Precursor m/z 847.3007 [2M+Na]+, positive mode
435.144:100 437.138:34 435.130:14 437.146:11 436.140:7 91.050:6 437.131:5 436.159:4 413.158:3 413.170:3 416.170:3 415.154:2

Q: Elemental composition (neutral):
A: C23H25ClN2O3
Q: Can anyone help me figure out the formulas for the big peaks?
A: 435.144 C23H25ClN2NaO3+
Q: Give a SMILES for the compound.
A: O=C(C1CC(=O)N(c2cccc(Cl)c2)C1)N1CCC(OCc2ccccc2)CC1
Q: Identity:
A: 4-[4-(benzyloxy)piperidine-1-carbonyl]-1-(3-chlorophenyl)pyrrolidin-2-one
Q: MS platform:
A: Bruker timsTOF Pro 2
Q: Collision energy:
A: stepped 20/40/60 eV
Q: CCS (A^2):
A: 284.4
